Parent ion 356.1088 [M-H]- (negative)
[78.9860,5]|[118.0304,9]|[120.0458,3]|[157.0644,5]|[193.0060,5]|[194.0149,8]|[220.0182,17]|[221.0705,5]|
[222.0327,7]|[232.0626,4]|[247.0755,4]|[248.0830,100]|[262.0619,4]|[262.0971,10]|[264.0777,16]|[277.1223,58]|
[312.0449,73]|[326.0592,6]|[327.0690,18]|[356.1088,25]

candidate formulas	C13H14F3N7O2 (-0.1 ppm), C18H19N3O3S (+3.8 ppm), C15H21ClFN5S (-8.2 ppm); 83 CHNOPSFCl formulas within 10 ppm
formula	C18H19N3O3S
smiles	CCOc1cccc(CNc2ncnc3ccc(S(C)(=O)=O)cc23)c1
instrument	Bruker timsTOF Pro 2
collision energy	40 eV
ccs	187.4
